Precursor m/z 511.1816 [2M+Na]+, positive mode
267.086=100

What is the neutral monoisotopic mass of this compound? 244.0960. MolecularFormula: C12H12N4O2. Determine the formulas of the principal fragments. 267.086 C12H12N4NaO2+. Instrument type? Bruker timsTOF Pro 2. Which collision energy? 20 eV. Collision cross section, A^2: 209.6.
